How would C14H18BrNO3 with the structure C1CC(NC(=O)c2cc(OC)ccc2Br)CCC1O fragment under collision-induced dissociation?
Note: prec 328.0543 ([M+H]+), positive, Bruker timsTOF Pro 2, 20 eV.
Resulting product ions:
mz,intensity,formula
186.9757,10,C7H8BrO+
212.9550,11,C8H6BrO2+
229.9816,100,C8H9BrNO2+
310.0439,5,C14H17BrNO2+
328.0544,79,C14H19BrNO3+
Ion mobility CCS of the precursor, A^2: 167.7
